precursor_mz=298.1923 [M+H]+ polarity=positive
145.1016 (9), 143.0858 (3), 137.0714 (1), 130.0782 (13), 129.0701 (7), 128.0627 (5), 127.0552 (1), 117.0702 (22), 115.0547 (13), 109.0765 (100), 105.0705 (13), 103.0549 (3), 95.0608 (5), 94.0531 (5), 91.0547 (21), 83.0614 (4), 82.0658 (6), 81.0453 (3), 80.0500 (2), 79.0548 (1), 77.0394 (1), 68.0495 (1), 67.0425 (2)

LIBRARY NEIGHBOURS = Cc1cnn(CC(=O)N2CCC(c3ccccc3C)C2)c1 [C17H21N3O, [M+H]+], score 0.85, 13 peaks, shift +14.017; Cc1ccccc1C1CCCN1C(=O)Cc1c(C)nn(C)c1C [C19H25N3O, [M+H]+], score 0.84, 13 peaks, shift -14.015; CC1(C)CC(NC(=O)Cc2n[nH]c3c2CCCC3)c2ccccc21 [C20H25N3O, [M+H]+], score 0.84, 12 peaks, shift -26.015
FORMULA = C18H23N3O
DIAGNOSTIC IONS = 91.0547 = benzyl/tropylium
NAME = N-(2-methyl-1,2,3,4-tetrahydronaphthalen-1-yl)-2-(1-methyl-1H-pyrazol-5-yl)propanamide
SMILES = CC(C(=O)NC1c2ccccc2CCC1C)c1ccnn1C
INSTRUMENT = Bruker timsTOF Pro 2
COLLISION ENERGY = 60 eV
CCS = 179.0
